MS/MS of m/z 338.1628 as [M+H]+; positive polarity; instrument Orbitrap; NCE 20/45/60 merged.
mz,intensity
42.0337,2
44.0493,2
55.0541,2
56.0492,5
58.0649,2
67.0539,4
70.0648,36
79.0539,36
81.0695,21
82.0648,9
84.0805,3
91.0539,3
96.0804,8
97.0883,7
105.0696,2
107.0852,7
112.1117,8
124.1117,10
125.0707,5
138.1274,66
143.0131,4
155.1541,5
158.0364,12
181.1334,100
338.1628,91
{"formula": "C17H24ClN3O2", "smiles": "COc1ccc(Cl)cc1NC(=O)NC1CC2CCCC(C1)N2C"}
